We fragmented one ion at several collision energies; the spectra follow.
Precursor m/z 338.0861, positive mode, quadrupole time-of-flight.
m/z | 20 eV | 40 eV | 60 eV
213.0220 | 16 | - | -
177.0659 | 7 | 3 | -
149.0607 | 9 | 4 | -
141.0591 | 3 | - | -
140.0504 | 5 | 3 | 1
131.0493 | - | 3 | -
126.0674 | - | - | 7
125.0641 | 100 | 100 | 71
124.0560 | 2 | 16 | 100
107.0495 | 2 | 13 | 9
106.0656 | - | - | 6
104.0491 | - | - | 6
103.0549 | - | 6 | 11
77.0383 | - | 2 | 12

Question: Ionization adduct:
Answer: [M+H]+
Question: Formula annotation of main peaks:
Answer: 213.0220 C9H9O4S+, 124.0560 C7H7FN+, 77.0383 C6H5+
Question: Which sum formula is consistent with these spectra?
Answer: C16H16FNO4S
Question: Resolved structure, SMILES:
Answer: Cc1ccc(F)c(NS(=O)(=O)c2ccc(CCC(=O)O)cc2)c1
